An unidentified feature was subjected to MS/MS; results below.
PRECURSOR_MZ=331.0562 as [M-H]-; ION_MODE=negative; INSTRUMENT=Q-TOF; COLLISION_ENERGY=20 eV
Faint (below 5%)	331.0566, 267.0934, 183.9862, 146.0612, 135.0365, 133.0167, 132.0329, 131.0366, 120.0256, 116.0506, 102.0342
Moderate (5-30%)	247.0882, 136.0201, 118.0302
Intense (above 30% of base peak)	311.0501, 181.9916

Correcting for [M-H]-, the parent compound comes out at 331.0562 + 1.0073 = 332.0635 Da.
Accurate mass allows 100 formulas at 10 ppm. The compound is C16H13FN2O3S (+1.2 ppm, 11 rings plus double bonds).
Observed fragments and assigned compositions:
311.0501 C16H11N2O3S-, loss of hydrogen fluoride (FH)
120.0256 C7H3FN-, loss of C9H9NO3S
These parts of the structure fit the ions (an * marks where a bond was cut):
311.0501 *c1cc(C#N)ccc1S(=O)(=O)NC1c2ccccc2CC1O
120.0256 *c1ccc(C#N)cc1F
Assigned: 4-cyano-2-fluoro-N-(2-hydroxy-2,3-dihydro-1H-inden-1-yl)benzene-1-sulfonamide / C16H13FN2O3S / N#Cc1ccc(S(=O)(=O)NC2c3ccccc3CC2O)c(F)c1
